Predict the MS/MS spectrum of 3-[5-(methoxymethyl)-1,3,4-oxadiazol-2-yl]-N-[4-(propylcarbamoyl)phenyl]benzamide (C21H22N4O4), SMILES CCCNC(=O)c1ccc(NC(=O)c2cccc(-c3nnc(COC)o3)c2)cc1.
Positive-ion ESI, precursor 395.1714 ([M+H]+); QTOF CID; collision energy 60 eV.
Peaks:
77.0388:7 90.0343:89 93.0341:14 103.0548:12 104.0260:8 118.0295:99 120.0450:7 121.0290:34 130.0298:6 130.0420:4 131.0494:6 132.0573:6 133.0288:5 146.0235:6 146.0358:4 148.0404:4 162.0921:5 189.0663:86 190.0872:19 217.0611:100
